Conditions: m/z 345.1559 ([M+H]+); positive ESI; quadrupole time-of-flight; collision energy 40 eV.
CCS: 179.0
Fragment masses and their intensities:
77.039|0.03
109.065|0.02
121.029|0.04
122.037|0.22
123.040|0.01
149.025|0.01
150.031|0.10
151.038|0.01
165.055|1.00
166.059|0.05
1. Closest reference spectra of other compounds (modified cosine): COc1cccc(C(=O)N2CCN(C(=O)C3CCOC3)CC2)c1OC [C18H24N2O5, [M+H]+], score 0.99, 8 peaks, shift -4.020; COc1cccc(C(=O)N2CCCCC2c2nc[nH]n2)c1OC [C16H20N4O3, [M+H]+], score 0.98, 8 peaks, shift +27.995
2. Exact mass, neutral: 344.1485
3. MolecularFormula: C17H20N4O4
4. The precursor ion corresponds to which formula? C17H21N4O4+
5. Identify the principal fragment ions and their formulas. 165.055 C9H9O3+, 122.037 C5H4N3O+, 121.029 C7H5O2+
6. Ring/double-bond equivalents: 10
7. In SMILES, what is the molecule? COc1cccc(C(=O)N2CCN(c3cc(O)ncn3)CC2)c1OC
8. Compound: 6-[4-(2,3-dimethoxybenzoyl)piperazin-1-yl]pyrimidin-4-ol
